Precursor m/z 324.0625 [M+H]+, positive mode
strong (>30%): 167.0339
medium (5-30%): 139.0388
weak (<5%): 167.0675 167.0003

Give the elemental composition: C15H14ClNO5. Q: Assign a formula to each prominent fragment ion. 167.0339 C8H7O4+, 139.0388 C7H7O3+. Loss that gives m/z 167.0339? C7H8ClNO. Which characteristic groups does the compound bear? amide, methoxy, benzene ring, aryl chloride. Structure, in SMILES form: COc1ccc(Cl)cc1NC(=O)COc1c(C)occc1=O. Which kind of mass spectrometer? Orbitrap ID-X. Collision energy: NCE 20.
